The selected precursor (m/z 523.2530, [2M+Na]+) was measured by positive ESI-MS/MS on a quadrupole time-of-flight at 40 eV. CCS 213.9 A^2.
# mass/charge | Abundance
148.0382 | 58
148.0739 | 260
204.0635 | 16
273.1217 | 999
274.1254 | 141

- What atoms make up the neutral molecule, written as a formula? C13H18N2O3
- Precursor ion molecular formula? C26H36N4NaO6+
- Give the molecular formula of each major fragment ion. 273.1217 C13H18N2NaO3+, 148.0739 C7H11NNaO+
- Any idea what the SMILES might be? CC(CN(C(=O)c1cccn1C)C1CC1)C(=O)O
